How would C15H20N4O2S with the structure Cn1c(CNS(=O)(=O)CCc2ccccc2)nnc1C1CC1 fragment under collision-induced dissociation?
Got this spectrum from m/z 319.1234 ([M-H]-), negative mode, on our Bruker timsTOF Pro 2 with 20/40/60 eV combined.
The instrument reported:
peaks = [(215.0607, 100), (197.0507, 17), (319.1229, 3), (122.0713, 3)]
CCS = 252.9
